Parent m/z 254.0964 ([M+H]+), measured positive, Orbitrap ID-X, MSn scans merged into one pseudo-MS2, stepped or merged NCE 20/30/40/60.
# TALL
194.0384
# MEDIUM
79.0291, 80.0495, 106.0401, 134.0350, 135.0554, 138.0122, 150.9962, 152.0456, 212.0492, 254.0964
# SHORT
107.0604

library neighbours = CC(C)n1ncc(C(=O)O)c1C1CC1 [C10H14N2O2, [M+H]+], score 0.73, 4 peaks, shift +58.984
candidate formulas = C19H11N (-0.1 ppm), C11H12F5N (+0.5 ppm), C11H15N3O2S (+2.5 ppm), C9H20NO3PS (-4.1 ppm), C10H20ClNO2S (-4.8 ppm); 11 CHNOPSFCl formulas within 5 ppm
formula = C11H15N3O2S
fragments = 212.0492 C8H10N3O2S+, 194.0384 C8H8N3OS+, 150.9962 C6H3N2OS+, 138.0122 C5H4N3S+
rdbe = 6
groups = pyrimidine
name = Verdiperstat
smiles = CC(C)OCCn1c(=S)[nH]c(=O)c2[nH]ccc21
